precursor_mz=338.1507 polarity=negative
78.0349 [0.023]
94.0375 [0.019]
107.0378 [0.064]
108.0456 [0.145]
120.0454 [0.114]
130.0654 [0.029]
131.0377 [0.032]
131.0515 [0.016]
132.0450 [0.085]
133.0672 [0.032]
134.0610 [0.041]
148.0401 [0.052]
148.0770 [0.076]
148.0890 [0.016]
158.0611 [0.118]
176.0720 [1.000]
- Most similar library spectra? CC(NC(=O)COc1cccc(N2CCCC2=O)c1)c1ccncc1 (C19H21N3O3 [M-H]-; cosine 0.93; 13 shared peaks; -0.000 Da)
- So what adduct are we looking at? [M-H]-
- Formula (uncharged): C19H21N3O3
- List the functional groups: amide, lactam, benzene ring, pyridine
- SMILES: CC(NC(=O)COc1cccc(N2CCCC2=O)c1)c1cccnc1
- Instrument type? Bruker timsTOF Pro 2
- Collision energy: 60 eV
- Collision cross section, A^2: 189.4
